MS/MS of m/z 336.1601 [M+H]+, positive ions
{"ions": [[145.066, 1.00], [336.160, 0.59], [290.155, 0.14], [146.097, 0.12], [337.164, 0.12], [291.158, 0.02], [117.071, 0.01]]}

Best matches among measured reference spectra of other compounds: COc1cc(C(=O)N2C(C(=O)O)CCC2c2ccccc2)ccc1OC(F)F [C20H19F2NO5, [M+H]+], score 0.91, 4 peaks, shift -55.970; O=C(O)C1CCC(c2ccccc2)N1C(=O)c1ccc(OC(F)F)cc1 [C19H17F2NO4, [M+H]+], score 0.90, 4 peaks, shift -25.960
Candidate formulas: C21H21NO3 (+2.0 ppm), C11H22FN7O2S (-3.4 ppm), C19H18FN5 (-5.4 ppm), C10H23F2N3O7 (+7.2 ppm), C14H26NO6P (+9.1 ppm); 42 CHNOPSFCl formulas within 10 ppm
What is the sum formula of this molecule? C21H21NO3
Which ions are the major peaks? 290.155 C20H20NO+; 146.097 C10H12N+; 145.066 C10H9O+
Annotated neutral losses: CH2O2 (formic acid (or H2O + CO)) to 290.155
Contained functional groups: carboxylic acid; amide; benzene ring; pyrrolidine
Structure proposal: O=C(c1ccc2c(c1)CCC2)N1CCC(C(=O)O)(c2ccccc2)C1
Instrument: Bruker timsTOF Pro 2
Energy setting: 20 eV
CCS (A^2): 183.8
